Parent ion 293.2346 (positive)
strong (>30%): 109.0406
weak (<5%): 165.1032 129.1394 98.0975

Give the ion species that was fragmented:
[M+H]+
Monoisotopic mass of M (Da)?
292.2263
Formulas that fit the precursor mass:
C13H29FN4O2 (-0.4 ppm), C15H33ClN2O (-2.8 ppm), C16H28N4O (+3.5 ppm), C13H32N4OS (-8.1 ppm), C9H25FN10 (+8.7 ppm); 7 CHNOPSFCl formulas within 10 ppm
Which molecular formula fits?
C16H28N4O
Structural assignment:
CNCC1CCCN(C(=O)c2cnn(C(C)(C)C)c2C)C1
Which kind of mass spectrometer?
Bruker timsTOF Pro 2
Energy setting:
40 eV
Collision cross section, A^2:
176.0
